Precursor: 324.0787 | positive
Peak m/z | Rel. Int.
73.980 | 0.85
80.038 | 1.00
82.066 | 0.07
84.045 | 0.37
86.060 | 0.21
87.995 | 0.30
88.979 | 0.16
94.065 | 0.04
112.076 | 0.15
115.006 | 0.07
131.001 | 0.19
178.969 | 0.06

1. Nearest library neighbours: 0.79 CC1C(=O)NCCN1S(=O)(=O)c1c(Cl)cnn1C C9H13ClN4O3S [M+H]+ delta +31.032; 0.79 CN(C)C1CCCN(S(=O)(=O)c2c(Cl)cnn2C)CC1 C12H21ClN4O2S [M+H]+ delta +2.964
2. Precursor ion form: [M+H]+
3. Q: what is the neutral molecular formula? C11H18ClN3O4S
4. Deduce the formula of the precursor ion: C11H19ClN3O4S+
5. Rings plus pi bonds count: 4
6. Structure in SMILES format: COCCC1COCCN1S(=O)(=O)c1c(Cl)cnn1C
7. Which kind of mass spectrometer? Bruker timsTOF Pro 2
8. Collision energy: 60 eV
9. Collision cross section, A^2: 158.0
